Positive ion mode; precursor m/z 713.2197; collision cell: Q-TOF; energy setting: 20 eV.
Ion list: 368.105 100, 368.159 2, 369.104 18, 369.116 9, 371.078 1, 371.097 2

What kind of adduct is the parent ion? [2M+Na]+
Neutral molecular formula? C17H19N3O3S
Deduce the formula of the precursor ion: C34H38N6NaO6S2+
In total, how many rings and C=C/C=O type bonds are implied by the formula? 10
